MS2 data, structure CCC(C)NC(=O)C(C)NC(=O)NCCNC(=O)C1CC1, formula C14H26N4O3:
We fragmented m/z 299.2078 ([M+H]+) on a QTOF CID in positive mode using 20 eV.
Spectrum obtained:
| Peak m/z | int | ion |
| --- | --- | --- |
| 69.0331 | 5 | C4H5O+ |
| 74.0968 | 7 | C4H12N+ |
| 112.0752 | 9 | C6H10NO+ |
| 129.1027 | 12 | C6H13N2O+ |
| 145.1339 | 100 | C7H17N2O+ |
| 155.0823 | 32 | C7H11N2O2+ |
| 198.1241 | 24 | C9H16N3O2+ |
| 226.1194 | 32 | C10H16N3O3+ |
